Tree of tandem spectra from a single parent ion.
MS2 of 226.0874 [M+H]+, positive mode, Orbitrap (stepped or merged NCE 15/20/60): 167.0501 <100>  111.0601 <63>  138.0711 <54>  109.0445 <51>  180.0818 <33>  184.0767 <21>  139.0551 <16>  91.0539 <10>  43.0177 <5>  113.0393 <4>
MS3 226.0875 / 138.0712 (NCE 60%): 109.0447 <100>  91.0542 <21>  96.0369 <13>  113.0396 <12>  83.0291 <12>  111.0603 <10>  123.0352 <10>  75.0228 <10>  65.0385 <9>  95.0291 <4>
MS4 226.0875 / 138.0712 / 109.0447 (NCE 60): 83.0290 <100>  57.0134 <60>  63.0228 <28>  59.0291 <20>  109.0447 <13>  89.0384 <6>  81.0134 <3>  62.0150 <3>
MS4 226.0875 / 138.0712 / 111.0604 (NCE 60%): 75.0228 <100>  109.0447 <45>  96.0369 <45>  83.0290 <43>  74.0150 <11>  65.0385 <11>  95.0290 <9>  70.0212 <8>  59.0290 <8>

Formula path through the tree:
C11H13FNO3+, minus C3H4O3 gives C8H9FN+, minus CH3N gives C7H6F+
C11H13FNO3+, minus C3H4O3 gives C8H9FN+, minus CHN gives C7H8F+
Molecular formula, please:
C11H12FNO3
Predicted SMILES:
CC(=O)NC(C(=O)O)c1ccc(F)c(C)c1
What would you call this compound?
2-acetamido-2-(4-fluoro-3-methylphenyl)acetic acid
